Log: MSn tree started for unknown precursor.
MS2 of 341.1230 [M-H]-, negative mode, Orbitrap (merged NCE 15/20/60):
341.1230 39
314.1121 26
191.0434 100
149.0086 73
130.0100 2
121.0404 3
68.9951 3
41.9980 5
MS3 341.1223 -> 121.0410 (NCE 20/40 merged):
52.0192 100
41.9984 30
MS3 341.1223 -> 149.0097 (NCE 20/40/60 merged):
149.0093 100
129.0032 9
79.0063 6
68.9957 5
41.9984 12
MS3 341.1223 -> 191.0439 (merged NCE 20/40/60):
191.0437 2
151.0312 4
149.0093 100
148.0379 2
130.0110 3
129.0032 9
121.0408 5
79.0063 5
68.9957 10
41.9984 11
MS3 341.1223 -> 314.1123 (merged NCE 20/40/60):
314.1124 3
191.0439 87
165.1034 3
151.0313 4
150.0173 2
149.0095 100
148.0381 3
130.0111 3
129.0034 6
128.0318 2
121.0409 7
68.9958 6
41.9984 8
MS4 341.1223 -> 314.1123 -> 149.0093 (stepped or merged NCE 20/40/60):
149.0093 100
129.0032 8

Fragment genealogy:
C15H16F3N4O2- -(C9H11F3N2O)-> C6H5N2O-
C15H16F3N4O2- -(C8H10N2O)-> C7H6F3N2O-
C15H16F3N4O2- -(CHN)-> C14H15F3N3O2-
formula: C15H17F3N4O2
smiles: CC(C(=O)NC1(C#N)CCCCC1)n1nc(C(F)(F)F)ccc1=O
name: N-(1-cyanocyclohexyl)-2-[6-oxo-3-(trifluoromethyl)-1,6-dihydropyridazin-1-yl]propanamide
